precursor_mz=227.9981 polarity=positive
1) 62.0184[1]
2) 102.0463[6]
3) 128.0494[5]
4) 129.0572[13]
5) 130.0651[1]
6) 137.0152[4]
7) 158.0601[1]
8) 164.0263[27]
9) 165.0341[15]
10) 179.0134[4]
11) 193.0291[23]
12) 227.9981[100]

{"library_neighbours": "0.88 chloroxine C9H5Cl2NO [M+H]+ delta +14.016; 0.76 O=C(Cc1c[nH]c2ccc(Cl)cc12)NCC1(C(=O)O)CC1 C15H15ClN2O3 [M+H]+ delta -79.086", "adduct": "[M+H]+", "neutral_mass": "226.9905", "formula": "C10H7Cl2NO", "fragments": "193.0291 C10H8ClNO+, 165.0341 C9H8ClN+, 164.0263 C9H7ClN+", "class": "Quinolines and derivatives / Haloquinolines", "smiles": "Cc1ccc2c(Cl)cc(Cl)c(O)c2n1", "name": "Chlorquinaldol", "instrument": "Orbitrap ID-X", "collision_energy": "NCE 20/60 merged"}
